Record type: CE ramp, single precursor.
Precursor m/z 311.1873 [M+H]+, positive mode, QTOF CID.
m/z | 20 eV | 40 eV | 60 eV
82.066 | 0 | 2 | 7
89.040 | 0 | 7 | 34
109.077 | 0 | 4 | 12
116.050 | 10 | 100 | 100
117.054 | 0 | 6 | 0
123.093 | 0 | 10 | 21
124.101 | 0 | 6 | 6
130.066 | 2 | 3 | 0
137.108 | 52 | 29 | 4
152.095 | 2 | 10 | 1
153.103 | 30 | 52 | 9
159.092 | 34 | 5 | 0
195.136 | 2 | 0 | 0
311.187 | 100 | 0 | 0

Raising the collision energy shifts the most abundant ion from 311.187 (C18H23N4O+) to 116.050 (C8H6N+).
fragments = 159.092 C10H11N2+; 153.103 C8H13N2O+; 137.108 C8H13N2+; 123.093 C7H11N2+; 116.050 C8H6N+; 109.077 C6H9N2+; 89.040 C7H5+
formula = C18H22N4O
smiles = Cc1nn(C)c(C)c1C1COCCN1Cc1ccc(C#N)cc1
